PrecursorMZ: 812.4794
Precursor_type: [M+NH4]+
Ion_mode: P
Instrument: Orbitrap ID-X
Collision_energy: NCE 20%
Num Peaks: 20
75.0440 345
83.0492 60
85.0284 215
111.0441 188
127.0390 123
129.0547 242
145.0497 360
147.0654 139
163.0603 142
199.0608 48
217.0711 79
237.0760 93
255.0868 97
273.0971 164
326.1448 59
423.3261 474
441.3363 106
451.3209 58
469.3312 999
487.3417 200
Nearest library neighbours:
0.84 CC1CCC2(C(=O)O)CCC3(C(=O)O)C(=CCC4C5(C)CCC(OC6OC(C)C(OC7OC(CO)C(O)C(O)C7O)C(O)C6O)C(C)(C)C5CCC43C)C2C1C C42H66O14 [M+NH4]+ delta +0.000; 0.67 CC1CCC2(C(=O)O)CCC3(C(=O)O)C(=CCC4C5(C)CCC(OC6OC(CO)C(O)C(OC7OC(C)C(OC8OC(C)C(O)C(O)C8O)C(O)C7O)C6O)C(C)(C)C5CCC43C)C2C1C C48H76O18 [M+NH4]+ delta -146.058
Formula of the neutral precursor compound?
C42H66O14
What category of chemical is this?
Prenol lipids / Terpene glycosides
Identify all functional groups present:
carboxylic acid; alcohol; glycoside
Substance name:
Quinovic acid glycoside 2
In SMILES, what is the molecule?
CC1CCC2(C(=O)O)CCC3(C(=O)O)C(=CCC4C5(C)CCC(OC6OC(C)C(O)C(OC7OC(CO)C(O)C(O)C7O)C6O)C(C)(C)C5CCC43C)C2C1C
What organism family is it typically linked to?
Rubiaceae
